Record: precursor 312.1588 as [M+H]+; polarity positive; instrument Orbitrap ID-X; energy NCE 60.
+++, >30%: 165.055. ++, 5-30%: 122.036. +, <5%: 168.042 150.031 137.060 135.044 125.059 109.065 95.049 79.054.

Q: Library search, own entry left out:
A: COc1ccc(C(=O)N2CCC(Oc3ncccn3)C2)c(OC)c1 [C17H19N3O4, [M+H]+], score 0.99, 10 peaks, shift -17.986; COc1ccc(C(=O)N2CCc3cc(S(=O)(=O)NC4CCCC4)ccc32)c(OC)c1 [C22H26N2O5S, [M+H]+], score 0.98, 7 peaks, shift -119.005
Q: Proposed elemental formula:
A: C19H21NO3
Q: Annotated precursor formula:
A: C19H22NO3+
Q: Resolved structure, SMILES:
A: COc1ccc(C(=O)Nc2cccc3c2CCCC3)c(OC)c1
